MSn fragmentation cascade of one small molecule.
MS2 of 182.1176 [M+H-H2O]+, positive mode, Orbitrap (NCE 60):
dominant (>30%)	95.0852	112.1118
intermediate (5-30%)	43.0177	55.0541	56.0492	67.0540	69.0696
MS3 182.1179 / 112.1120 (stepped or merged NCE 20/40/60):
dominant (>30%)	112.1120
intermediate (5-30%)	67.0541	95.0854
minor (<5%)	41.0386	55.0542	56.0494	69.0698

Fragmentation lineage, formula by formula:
C10H16NO2+, minus C3H2O2 gives C7H14N+
Chemical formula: C10H17NO3. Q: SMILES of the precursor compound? CC(=O)NC1(C(=O)O)CCCCCC1.
